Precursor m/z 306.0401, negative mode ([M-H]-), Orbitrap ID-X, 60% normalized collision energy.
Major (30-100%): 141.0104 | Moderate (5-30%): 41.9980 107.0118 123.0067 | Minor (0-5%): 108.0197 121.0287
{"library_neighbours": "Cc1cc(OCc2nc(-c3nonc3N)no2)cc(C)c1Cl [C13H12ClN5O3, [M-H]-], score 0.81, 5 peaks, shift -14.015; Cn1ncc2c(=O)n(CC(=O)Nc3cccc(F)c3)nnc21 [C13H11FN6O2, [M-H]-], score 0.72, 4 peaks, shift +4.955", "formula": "C12H10ClN5O3", "smiles": "Cc1cc(Cl)ccc1OCc1nc(-c2nonc2N)no1"}
